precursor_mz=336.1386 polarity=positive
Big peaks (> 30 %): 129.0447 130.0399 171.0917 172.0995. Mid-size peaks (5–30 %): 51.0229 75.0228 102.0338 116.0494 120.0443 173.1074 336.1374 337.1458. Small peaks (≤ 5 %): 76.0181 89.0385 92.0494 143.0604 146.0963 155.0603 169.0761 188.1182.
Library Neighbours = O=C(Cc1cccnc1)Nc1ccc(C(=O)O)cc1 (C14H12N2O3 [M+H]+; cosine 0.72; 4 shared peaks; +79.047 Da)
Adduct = [M]+
Neutral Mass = 336.1386
Formula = C19H17FN4O
Fragments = 173.1074 C11H13N2+, 172.0995 C11H12N2+, 171.0917 C11H11N2+, 130.0399 C7H4N3+, 129.0447 C8H5N2+, 120.0443 C7H6NO+, 116.0494 C8H6N+, 75.0228 C6H3+
Groups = amide, aniline nitrogen, nitrile, benzene ring, pyrrolidine, aryl fluoride
Smiles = N#Cc1ccc(C(=O)NN=Cc2ccc(N3CCCC3)cc2)c(F)c1
Instrument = Orbitrap ID-X, MSn scans merged into one pseudo-MS2
Collision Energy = merged NCE 20/30/40/60
